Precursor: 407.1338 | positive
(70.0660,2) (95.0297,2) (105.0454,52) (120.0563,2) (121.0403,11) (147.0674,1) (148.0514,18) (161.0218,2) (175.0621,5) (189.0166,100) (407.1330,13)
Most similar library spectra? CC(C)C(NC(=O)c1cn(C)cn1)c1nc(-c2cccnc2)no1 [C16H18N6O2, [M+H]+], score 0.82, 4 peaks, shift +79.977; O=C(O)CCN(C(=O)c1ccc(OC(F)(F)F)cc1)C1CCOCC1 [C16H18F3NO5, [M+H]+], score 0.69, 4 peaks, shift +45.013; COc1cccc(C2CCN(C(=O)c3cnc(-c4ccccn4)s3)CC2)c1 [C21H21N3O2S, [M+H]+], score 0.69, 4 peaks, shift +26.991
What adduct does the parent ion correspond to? [M+H]+
Candidate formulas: C16H33Cl2O3PS (0.0 ppm), C19H17F3N4O3 (+3.1 ppm), C14H18ClF3N8O (+5.2 ppm), C17H27Cl2F3O3 (-5.9 ppm); 179 CHNOPSFCl formulas within 10 ppm
Identify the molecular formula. C19H17F3N4O3
Rings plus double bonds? 12
Q: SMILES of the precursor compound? CC(C)C(NC(=O)c1ccc(OC(F)(F)F)cc1)c1nc(-c2ccncc2)no1
Instrument: Bruker timsTOF Pro 2
Energy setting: 40 eV
CCS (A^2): 207.7
